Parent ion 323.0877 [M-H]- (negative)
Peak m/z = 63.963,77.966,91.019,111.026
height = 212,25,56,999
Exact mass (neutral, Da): 324.0944
Formula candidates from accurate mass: C15H17FN2O3S (+1.8 ppm), C9H19F3N2O5S (-5.2 ppm), C7H16ClF3N6O3 (+7.8 ppm), C8H18F2N2O9 (-9.4 ppm); 73 CHNOPSFCl formulas within 10 ppm
Suggest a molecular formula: C15H17FN2O3S
Deduced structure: CCCS(=O)(=O)NCc1ccc(Oc2cccc(F)c2)nc1
Instrument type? Bruker timsTOF Pro 2
Which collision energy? 60 eV
CCS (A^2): 181.9
